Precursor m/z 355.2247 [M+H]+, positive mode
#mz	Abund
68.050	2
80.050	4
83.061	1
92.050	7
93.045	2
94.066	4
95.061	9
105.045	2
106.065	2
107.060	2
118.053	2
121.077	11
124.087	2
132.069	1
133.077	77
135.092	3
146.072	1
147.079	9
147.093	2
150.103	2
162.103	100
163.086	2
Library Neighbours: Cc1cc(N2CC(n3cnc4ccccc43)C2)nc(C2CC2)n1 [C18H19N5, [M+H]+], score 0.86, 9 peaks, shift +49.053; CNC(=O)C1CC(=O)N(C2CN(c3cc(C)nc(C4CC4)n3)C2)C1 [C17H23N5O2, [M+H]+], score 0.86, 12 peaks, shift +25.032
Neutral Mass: 354.2168
Formula: C19H26N6O
Fragments: 162.103 C9H12N3+; 133.077 C8H9N2+; 121.077 C7H9N2+; 95.061 C5H7N2+; 94.066 C6H8N+; 92.050 C6H6N+; 80.050 C5H6N+
Smiles: Cc1cc(NCC2CCC(=O)N(C)C2c2cnn(C)c2)nc(C2CC2)n1
Instrument: Bruker timsTOF Pro 2
Collision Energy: 60 eV
Ccs: 190.8
